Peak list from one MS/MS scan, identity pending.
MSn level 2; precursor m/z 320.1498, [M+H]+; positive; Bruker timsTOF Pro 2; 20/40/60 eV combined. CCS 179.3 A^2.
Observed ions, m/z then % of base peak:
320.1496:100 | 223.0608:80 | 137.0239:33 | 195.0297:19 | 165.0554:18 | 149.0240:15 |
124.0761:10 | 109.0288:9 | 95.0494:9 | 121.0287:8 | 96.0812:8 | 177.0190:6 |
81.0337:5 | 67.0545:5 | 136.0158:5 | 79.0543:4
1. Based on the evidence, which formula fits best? C17H21NO5
2. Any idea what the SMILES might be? C=C1CCN(C(=O)c2ccc(OCC(=O)O)c(OCC)c2)CC1
3. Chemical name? 2-[2-ethoxy-4-(4-methylidenepiperidine-1-carbonyl)phenoxy]acetic acid
